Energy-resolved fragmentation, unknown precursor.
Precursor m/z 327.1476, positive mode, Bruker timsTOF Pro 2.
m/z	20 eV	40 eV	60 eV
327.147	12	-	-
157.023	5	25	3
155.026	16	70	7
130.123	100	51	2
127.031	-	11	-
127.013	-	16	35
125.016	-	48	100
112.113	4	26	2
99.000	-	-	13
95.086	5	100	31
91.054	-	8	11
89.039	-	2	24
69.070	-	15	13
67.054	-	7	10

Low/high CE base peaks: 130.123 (C7H16NO+) / 125.016 (C7H6Cl+).
Question: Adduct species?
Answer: [M+H]+
Question: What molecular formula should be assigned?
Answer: C16H23ClN2O3
Question: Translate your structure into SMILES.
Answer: C(NC(=O)NCC1CCC(C)(C)O1)c1c(Cl)cccc1OC
Question: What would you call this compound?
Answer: 1-[(2-chloro-6-methoxyphenyl)methyl]-3-[(5,5-dimethyloxolan-2-yl)methyl]urea
